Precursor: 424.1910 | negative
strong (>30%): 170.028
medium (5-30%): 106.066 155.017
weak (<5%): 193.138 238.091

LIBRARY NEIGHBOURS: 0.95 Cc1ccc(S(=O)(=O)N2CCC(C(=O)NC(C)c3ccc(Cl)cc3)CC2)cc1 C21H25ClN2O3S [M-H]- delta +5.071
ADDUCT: [M+HCOO]-
NEUTRAL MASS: 379.1930
FORMULA: C19H29N3O3S
SMILES: Cc1ccc(S(=O)(=O)N2CCC(C(=O)NC3CCNC3(C)C)CC2)cc1
INSTRUMENT: Bruker timsTOF Pro 2
COLLISION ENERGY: 60 eV
CCS: 201.2
